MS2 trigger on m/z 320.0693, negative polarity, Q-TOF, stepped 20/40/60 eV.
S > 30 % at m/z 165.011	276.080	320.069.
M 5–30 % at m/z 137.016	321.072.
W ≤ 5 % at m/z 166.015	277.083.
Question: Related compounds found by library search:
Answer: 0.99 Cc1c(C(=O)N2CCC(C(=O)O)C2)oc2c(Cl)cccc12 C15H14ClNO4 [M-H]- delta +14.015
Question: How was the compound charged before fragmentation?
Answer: [M-H]-
Question: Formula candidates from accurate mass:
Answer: C16H16ClNO4 (-0.7 ppm), C12H17F2N3OS2 (-4.8 ppm), C11H16FN3O5S (-9.0 ppm); 74 CHNOPSFCl formulas within 10 ppm
Question: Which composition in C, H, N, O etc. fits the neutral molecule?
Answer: C16H16ClNO4
Question: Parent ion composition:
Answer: C16H15ClNO4-
Question: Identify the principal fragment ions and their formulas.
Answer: 276.080 C15H15ClNO2-, 165.011 C9H6ClO-, 137.016 C8H6Cl-
Question: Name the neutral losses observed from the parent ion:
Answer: CO2 (carbon dioxide) to 276.080
Question: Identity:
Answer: 1-(7-chloro-3-methyl-1-benzofuran-2-carbonyl)-3-methylpyrrolidine-3-carboxylic acid
Question: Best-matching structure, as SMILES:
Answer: Cc1c(C(=O)N2CCC(C)(C(=O)O)C2)oc2c(Cl)cccc12
